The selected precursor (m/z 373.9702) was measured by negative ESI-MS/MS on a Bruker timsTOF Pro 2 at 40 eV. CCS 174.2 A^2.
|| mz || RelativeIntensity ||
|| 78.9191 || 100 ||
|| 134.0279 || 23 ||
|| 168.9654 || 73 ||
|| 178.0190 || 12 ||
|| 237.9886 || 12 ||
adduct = [M-H]-
neutral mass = 374.9776
formula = C13H14BrNO5S
smiles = O=C(O)C1CS(=O)(=O)CCN1C(=O)Cc1ccc(Br)cc1
